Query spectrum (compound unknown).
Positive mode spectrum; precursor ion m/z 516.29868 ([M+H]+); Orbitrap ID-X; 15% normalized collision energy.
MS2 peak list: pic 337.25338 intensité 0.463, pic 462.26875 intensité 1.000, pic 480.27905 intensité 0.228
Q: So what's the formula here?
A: C26H45NO7S
Q: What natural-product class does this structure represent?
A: Terpenoids > Steroids
Q: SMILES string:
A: CC(CCC(=O)NCCS(=O)(=O)O)C1CCC2C3C(O)CC4CC(O)CCC4(C)C3CC(O)C12C
